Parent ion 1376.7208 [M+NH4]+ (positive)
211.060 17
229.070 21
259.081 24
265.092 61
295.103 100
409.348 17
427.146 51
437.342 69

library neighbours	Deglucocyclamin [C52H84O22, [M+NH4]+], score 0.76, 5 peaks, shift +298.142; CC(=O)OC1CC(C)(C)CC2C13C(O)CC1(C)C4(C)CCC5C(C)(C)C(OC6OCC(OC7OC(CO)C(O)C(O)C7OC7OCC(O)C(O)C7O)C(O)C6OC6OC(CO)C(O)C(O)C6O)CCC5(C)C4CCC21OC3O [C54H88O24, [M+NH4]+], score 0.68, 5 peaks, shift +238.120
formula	C67H106O28
fragments	295.103 C11H19O9+, 265.092 C10H17O8+, 259.081 C11H15O7+, 229.070 C10H13O6+
smiles	C=CC(C)(O)CCC=C(C)C(=O)OC1CC2(C(=O)O)CCC3(C)C(=CCC4C5(C)CCC(OC6OC(COC7OCC(O)C(O)C7O)C(O)C(OC7OCC(O)C(O)C7O)C6OC6OC(CO)C(O)C(O)C6OC6OCC(O)C(O)C6O)C(C)(C)C5CCC43C)C2CC1(C)C
instrument	Orbitrap ID-X
collision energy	NCE 15%
